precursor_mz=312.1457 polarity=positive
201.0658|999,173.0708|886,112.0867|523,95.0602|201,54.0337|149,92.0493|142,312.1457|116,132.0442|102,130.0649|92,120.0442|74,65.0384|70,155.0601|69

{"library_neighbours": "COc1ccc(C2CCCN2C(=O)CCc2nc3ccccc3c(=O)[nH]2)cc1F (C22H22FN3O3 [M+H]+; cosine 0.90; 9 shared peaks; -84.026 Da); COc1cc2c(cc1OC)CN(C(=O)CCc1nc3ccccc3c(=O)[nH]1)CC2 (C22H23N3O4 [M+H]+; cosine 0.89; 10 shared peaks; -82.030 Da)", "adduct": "[M+H]+", "formula": "C16H17N5O2", "fragments": "201.0658 C11H9N2O2+; 173.0708 C10H9N2O+; 155.0601 C10H7N2+; 112.0867 C5H10N3+; 95.0602 C5H7N2+; 54.0337 C3H4N+", "smiles": "Cc1n[nH]c(C)c1NC(=O)CCc1nc(=O)c2ccccc2[nH]1", "instrument": "Orbitrap ID-X, MSn scans merged into one pseudo-MS2", "collision_energy": "merged NCE 20/30/40/60"}
